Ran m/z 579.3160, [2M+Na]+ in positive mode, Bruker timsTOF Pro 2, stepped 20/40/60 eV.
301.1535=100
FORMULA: C15H22N2O3
